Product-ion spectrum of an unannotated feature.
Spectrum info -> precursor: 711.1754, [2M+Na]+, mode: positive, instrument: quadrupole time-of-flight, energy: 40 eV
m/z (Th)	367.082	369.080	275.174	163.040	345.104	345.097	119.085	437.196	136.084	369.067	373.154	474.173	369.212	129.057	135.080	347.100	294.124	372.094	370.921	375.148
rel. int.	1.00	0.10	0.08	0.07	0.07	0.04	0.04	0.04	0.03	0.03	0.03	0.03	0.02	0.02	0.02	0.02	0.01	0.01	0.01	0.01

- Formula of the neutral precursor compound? C18H17ClN2O3
- Groups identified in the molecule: amide, aniline nitrogen, benzene ring, aryl chloride
- Structure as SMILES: CN1CCN(C(=O)c2cccc3c2OCCO3)c2cc(Cl)ccc21
- Putative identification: 6-chloro-4-(2,3-dihydro-1,4-benzodioxine-5-carbonyl)-1-methyl-1,2,3,4-tetrahydroquinoxaline
